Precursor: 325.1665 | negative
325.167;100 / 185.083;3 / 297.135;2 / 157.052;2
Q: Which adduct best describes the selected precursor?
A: [M-H]-
Q: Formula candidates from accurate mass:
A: C18H22N4O2 (-1.5 ppm), C17H26O6 (+2.6 ppm), C15H31FO2S2 (-3.6 ppm), C13H25F3N4S (-4.4 ppm); 17 CHNOPSFCl formulas within 5 ppm
Q: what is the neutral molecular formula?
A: C18H22N4O2
Q: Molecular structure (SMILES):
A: CCn1c(NC(=O)CCC2CCOCC2)nc2cc(C#N)ccc21
Q: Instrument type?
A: Orbitrap ID-X
Q: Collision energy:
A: NCE 20
